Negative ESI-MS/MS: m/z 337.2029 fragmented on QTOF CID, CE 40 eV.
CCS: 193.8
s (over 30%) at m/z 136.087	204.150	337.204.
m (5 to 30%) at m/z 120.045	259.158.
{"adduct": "[M-H]-", "formula": "C20H26N4O", "smiles": "CC(C)c1nccc(N2CCCC(CNC(=O)c3ccccc3)C2)n1"}
